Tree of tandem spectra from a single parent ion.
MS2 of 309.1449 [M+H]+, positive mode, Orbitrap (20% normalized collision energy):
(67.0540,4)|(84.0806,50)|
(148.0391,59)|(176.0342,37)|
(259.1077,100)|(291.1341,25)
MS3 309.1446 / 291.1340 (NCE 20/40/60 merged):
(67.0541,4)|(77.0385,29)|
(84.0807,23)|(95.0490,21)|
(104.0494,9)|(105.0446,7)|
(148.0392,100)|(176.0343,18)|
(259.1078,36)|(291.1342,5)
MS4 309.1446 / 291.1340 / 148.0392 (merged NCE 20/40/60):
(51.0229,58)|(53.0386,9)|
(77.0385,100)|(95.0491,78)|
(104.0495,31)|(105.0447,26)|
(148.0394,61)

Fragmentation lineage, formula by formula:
C15H21N2O5+, minus H2O gives C15H19N2O4+, minus C7H13NO2 gives C8H6NO2+
Question: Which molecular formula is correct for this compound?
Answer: C15H20N2O5
Question: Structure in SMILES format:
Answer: COCCC(C)(O)CNC(=O)Cn1c(=O)oc2ccccc21
